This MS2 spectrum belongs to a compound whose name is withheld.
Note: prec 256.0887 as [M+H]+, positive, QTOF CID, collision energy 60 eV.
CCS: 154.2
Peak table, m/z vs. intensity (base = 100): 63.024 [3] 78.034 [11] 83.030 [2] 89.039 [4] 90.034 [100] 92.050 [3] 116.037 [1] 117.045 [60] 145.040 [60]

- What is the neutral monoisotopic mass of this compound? 255.0808
- What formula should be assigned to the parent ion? C14H11FN3O+
- MS2 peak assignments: 145.040 C8H5N2O+, 117.045 C7H5N2+, 90.034 C6H4N+
- Which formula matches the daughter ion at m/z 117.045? C7H5N2+
- Mass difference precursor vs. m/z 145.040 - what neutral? C6H6FN
- MolecularFormula: C14H10FN3O
- Calc. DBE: 11
- Notes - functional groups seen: amide, benzene ring, pyridine, pyrazole, aryl fluoride
- Structure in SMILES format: O=C(Nc1ccccc1F)c1cnn2ccccc12
- Name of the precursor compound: N-(2-fluorophenyl)pyrazolo[1,5-a]pyridine-3-carboxamide
